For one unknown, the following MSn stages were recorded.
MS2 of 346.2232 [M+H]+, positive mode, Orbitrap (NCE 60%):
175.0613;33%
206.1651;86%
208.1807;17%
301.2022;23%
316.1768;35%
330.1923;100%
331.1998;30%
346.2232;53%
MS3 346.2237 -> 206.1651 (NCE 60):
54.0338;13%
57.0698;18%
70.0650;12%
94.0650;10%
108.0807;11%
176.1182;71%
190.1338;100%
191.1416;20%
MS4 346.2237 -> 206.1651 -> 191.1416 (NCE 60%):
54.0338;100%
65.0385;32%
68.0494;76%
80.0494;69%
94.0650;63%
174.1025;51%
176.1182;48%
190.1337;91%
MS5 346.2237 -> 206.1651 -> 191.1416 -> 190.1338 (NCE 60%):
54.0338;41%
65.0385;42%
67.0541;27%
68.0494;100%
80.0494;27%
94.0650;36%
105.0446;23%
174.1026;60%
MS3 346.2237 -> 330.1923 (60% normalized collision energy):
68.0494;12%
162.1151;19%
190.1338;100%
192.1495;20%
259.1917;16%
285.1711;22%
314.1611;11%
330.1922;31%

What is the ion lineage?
C18H28N5O2+ -(C6H8N2O2)-> C12H20N3+ -(CH3)-> C11H17N3+ -(H)-> C11H16N3+
C18H28N5O2+ -(CH4)-> C17H24N5O2+
Formula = C18H27N5O2
Smiles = CC(C)c1nc(N2CCCC3(C2)NC(=O)NC3=O)cc(C(C)(C)C)n1
